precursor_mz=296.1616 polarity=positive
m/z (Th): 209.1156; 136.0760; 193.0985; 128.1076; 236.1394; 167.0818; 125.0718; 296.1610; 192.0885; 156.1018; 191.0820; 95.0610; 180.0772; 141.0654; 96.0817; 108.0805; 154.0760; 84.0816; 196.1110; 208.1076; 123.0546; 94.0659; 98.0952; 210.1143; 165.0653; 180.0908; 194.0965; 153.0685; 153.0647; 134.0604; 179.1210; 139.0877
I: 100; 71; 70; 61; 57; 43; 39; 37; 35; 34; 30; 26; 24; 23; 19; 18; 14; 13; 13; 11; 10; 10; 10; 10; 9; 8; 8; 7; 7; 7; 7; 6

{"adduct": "[M+H]+", "neutral_mass": "295.1532", "formula": "C14H21N3O4", "fragments": "236.1394 C12H18N3O2+; 193.0985 C10H13N2O2+; 136.0760 C8H10NO+; 128.1076 C7H14NO+; 125.0718 C6H9N2O+", "smiles": "COC(=O)C(C)N(Cc1cc(=O)n(C)c(=O)n1C)C1CC1", "instrument": "Bruker timsTOF Pro 2", "collision_energy": "20/40/60 eV combined"}
